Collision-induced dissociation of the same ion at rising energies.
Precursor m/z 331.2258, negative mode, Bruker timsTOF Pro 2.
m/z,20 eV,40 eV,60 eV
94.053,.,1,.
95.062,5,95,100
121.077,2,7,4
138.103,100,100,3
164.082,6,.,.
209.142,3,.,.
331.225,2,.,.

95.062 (C5H7N2-) becomes the base peak at high energy, while 138.103 (C7H12N3-) holds that role at low energy.
{"adduct": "[M-H]-", "fragments": "138.103 C7H12N3-, 95.062 C5H7N2-", "formula": "C17H28N6O", "smiles": "CCc1nn(C)c(CC)c1CNC(=O)NC(C)Cc1cc(C)[nH]n1"}
